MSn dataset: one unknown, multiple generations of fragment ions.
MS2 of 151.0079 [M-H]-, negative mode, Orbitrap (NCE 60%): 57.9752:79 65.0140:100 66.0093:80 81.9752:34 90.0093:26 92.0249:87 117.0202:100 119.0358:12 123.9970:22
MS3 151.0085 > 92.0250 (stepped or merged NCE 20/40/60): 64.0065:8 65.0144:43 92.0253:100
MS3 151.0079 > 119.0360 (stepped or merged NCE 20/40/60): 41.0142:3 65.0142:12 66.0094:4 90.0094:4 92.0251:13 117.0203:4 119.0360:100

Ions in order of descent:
C5H3N4S- -(CHNS)-> C4H2N3-
C5H3N4S- -(S)-> C5H3N4-
Formula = C5H4N4S
Class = Organoheterocyclic compounds > Imidazopyrimidines > Purines and purine derivatives
Smiles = Sc1ncnc2nc[nH]c12
Name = mercaptopurine
